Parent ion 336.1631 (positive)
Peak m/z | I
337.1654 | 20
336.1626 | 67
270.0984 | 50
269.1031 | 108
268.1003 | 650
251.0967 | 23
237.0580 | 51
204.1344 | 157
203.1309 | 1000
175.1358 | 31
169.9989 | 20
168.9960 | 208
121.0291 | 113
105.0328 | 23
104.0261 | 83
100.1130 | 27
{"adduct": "[M+H]+", "candidate_formulas": "C16H19F2N5O (+0.2 ppm), C18H25NO3S (+0.9 ppm), C12H26N5O2PS (+4.0 ppm), C11H19F6N5 (+4.1 ppm), C14H25NO8 (-6.5 ppm); 37 CHNOPSFCl formulas within 10 ppm", "formula": "C18H25NO3S", "fragments": "268.1003 C13H18NO3S+; 237.0580 C12H13O3S+; 203.1309 C13H17NO+; 175.1358 C12H17N+; 168.9960 C7H5O3S+; 104.0261 C7H4O+", "groups": "amide, sulfone, benzene ring, piperidine", "smiles": "CC1CCN(C(=O)c2ccc(S(=O)(=O)C3CCCC3)cc2)CC1", "name": "1-[4-(cyclopentanesulfonyl)benzoyl]-4-methylpiperidine", "instrument": "Bruker timsTOF Pro 2", "collision_energy": "40 eV", "ccs": "188.0"}
